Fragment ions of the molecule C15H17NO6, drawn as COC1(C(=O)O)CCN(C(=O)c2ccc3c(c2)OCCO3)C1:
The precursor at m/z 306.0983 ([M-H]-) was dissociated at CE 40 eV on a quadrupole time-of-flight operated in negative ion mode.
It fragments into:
77.0406 4 C6H5-
79.0201 12 C5H3O-
107.0146 25 C6H3O2-
109.0313 5 C6H5O2-
122.0236 5
135.0446 72 C8H7O2-
160.0409 34 C9H6NO2-
162.0190 8
163.0259 24
178.0505 100
201.0556 15
206.0851 5 C11H12NO3-
230.0844 23 C13H12NO3-
234.0772 4 C12H12NO4-
262.1094 20 C14H16NO4-
274.0738 6 C14H12NO5-
